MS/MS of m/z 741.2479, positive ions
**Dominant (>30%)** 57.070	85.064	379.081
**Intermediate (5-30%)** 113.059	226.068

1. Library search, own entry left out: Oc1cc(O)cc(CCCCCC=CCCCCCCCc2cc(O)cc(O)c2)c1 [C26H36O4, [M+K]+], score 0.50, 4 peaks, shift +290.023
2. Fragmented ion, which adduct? [M+NH4]+
3. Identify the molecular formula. C34H36F3NO13
4. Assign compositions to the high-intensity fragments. 379.081 C21H15O7+; 85.064 C5H9O+; 57.070 C4H9+
5. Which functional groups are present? ester, amide, ketone, phenol, alcohol, methoxy, benzene ring
6. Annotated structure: CCCCC(=O)OCC(=O)C1(O)Cc2c(O)c3c(c(O)c2C(OC2CC(NC(=O)C(F)(F)F)C(O)C(C)O2)C1)C(=O)c1c(OC)cccc1C3=O
7. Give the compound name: Valrubicin
8. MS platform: Orbitrap ID-X
9. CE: 20% (normalized)
